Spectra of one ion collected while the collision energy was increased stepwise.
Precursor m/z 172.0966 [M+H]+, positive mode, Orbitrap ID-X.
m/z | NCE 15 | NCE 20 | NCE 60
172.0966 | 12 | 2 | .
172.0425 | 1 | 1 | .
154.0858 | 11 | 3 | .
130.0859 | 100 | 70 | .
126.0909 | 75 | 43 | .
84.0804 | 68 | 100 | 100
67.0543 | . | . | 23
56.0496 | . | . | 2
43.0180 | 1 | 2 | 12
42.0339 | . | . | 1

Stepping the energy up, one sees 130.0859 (C6H12NO2+) lose its lead to 84.0804 (C5H10N+).
{"formula": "C8H13NO3", "smiles": "CC(=O)NC1(C(=O)O)CCCC1"}
